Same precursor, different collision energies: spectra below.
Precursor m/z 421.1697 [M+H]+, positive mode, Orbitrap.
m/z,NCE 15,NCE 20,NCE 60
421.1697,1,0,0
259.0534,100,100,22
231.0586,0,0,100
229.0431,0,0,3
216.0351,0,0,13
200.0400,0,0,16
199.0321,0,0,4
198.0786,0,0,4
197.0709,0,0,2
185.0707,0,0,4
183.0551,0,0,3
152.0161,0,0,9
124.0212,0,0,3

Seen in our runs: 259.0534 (C13H11N2O2S+) tops the low-energy scan, 231.0586 (C12H11N2OS+) tops the high-energy scan.
Assign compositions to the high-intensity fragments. 259.0534 C13H11N2O2S+, 231.0586 C12H11N2OS+, 216.0351 C11H8N2OS+, 200.0400 C11H8N2S+
MolecularFormula: C23H24N4O2S
Molecular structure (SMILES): COc1ccccc1-c1ccc(SCC(=O)N2CCN(c3ccccc3)CC2)nn1
